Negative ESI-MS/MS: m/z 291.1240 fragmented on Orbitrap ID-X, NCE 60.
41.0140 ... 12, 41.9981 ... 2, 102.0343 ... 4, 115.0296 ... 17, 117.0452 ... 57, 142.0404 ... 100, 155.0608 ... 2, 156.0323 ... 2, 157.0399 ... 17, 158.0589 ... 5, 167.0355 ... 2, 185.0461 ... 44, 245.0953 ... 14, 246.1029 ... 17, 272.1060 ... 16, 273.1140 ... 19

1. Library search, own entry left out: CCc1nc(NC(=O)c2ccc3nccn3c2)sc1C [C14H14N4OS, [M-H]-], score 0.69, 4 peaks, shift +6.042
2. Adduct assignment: [M-H]-
3. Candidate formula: C17H16N4O
4. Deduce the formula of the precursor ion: C17H15N4O-
5. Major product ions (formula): 273.1140 C17H13N4-; 185.0461 C9H5N4O-; 158.0589 C8H6N4-; 142.0404 C8H4N3-; 102.0343 C7H4N-
6. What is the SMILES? Cc1cc(C)cc(C(=O)Nc2ccccc2-c2ncn[nH]2)c1
